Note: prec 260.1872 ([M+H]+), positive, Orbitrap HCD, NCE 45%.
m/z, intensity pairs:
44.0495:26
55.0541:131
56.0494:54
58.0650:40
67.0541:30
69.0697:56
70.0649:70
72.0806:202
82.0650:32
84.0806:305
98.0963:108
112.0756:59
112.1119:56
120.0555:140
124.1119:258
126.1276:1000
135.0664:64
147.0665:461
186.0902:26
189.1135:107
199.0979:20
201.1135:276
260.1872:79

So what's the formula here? C14H21N5. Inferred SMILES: CCCN1CCC(CNc2nccc3[nH]cnc23)C1.
